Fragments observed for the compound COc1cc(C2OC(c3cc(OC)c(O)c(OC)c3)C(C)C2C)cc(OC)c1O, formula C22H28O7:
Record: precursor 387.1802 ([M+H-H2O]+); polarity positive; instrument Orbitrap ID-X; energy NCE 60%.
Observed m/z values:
158.073 (100, C11H10O+), 173.096 (61, C12H13O+), 167.071 (53, C9H11O3+), 91.054 (50, C7H7+), 145.101 (46, C11H13+), 143.086 (42, C11H11+), 121.065 (39, C8H9O+), 181.086 (37, C10H13O3+), 107.049 (36, C7H7O+), 79.054 (35, C6H7+), 130.078 (31, C10H10+), 166.063 (30, C9H10O3+), 93.070 (28, C7H9+), 103.054 (19, C8H7+), 95.049 (18, C6H7O+), 105.070 (18, C8H9+), 155.086 (16, C12H11+), 124.052 (16, C7H8O2+), 123.044 (14, C7H7O2+), 186.068 (13, C12H10O2+)
